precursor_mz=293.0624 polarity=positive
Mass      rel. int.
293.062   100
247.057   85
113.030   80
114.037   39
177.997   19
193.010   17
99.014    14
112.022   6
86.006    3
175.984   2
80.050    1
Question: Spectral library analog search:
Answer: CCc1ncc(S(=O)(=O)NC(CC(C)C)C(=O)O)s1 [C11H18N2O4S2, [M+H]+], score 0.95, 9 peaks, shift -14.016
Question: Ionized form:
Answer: [M+H]+
Question: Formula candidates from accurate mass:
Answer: C10H16N2O4S2 (-0.1 ppm), C8H10F2N6O2S (-1.0 ppm), C8H16ClF2N2O3P (-1.3 ppm), C12H15Cl2FN2O (+2.0 ppm), C13H15F3S2 (-5.5 ppm); 66 CHNOPSFCl formulas within 10 ppm
Question: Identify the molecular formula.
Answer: C10H16N2O4S2
Question: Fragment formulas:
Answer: 247.057 C9H15N2O2S2+, 193.010 C5H9N2O2S2+, 114.037 C5H8NS+, 113.030 C5H7NS+, 99.014 C4H5NS+
Question: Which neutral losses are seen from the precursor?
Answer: CH2O2 (formic acid (or H2O + CO)) to 247.057
Question: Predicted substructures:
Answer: carboxylic acid, sulfonamide, thiazole
Question: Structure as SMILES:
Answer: CCc1ncc(S(=O)(=O)NC(C(=O)O)C(C)C)s1
Question: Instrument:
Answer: Bruker timsTOF Pro 2
Question: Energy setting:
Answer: stepped 20/40/60 eV
Question: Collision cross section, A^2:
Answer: 164.3
